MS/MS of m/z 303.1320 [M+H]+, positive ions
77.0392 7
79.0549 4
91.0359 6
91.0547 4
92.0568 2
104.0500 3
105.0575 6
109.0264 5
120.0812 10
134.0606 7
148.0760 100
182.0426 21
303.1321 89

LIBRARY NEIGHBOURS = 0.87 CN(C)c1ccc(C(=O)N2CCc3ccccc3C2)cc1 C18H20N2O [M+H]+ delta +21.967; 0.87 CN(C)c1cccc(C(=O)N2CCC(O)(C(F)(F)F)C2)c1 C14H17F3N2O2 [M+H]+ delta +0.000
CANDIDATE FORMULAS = C16H21ClF2O (-0.6 ppm), C14H17F3N2O2 (+1.7 ppm), C17H19FN2S (-1.9 ppm), C8H19FN4O7 (+3.1 ppm), C13H23N2O2PS (+9.7 ppm); 38 CHNOPSFCl formulas within 10 ppm
FORMULA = C14H17F3N2O2
SMILES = c1(C(=O)N2CCC(O)(C(F)(F)F)C2)ccc(N(C)C)cc1
INSTRUMENT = Bruker timsTOF Pro 2
COLLISION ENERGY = 20/40/60 eV combined
CCS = 166.0
